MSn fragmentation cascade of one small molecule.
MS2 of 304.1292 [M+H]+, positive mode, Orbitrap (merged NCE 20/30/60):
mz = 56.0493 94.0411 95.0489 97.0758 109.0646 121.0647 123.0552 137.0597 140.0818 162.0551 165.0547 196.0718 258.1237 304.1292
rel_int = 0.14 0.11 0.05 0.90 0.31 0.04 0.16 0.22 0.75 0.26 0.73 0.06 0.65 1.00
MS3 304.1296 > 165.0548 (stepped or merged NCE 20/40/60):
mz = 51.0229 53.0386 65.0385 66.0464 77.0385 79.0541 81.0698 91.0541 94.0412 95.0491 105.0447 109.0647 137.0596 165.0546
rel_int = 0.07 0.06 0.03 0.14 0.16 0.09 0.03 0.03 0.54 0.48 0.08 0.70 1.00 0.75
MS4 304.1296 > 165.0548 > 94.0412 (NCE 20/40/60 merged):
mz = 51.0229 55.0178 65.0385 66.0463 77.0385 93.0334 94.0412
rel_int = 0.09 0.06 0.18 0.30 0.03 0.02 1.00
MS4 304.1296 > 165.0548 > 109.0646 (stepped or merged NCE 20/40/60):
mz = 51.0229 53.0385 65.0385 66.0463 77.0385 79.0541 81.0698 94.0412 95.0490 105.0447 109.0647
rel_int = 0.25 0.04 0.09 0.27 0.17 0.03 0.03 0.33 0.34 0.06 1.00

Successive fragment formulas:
C15H18N3O4+ -(C6H9N3O)-> C9H9O3+ -(C3H3O2)-> C6H6O+
C15H18N3O4+ -(C6H9N3O)-> C9H9O3+ -(C2O2)-> C7H9O+
{"formula": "C15H17N3O4", "smiles": "COc1ccc(C(NC(=O)c2cc(C)nn2C)C(=O)O)cc1"}
